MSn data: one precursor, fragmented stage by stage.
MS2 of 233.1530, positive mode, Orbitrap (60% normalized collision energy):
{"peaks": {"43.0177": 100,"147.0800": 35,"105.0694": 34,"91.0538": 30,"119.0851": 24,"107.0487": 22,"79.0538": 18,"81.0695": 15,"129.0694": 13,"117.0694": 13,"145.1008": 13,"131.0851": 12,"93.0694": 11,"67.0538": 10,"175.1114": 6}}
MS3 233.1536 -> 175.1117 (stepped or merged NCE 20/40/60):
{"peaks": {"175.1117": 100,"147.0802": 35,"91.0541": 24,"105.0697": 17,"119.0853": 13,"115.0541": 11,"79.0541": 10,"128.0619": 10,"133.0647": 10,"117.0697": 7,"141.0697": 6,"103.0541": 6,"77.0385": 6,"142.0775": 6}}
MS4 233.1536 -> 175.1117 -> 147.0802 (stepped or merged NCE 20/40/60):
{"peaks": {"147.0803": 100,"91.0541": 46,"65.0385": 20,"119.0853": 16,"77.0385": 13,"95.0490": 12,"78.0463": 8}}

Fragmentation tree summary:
C15H21O2+ -(C3H6O)-> C12H15O+ -(C2H4)-> C10H11O+
- State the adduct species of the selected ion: [M+H-H2O]+
- So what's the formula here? C15H22O3
- Top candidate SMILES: CC1=CC(=O)C(=C(C)C)CC2(O)C1CCC2(C)O
- Compound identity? Procurcumadiol
- Reported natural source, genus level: Curcuma
